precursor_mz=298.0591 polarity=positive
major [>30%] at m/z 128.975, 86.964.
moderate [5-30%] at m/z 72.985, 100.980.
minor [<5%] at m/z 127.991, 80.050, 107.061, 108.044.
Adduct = [M+H]+
Candidate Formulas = C12H12ClN3O4 (+0.6 ppm), C10H14ClF2N3OS (+1.4 ppm), C13H15NO3S2 (+8.4 ppm); 50 CHNOPSFCl formulas within 10 ppm
Formula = C12H12ClN3O4
Fragments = 128.975 C5H2ClO2+, 100.980 C4H2ClO+, 72.985 C3H2Cl+
Smiles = O(c1cn[nH]c1)C1COCC1NC(=O)c1ccoc1Cl
Instrument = Bruker timsTOF Pro 2
Collision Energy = 60 eV
Ccs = 157.1
